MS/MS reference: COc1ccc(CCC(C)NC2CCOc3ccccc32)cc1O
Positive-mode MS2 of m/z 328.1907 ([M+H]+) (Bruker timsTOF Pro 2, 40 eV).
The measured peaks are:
77.0389 : 27 "C6H5+"
79.0545 : 34 "C6H7+"
103.0547 : 27 "C8H7+"
105.0702 : 591 "C8H9+"
133.0655 : 999 "C9H9O+"
137.0604 : 247 "C8H9O2+"
Collision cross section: 170.5
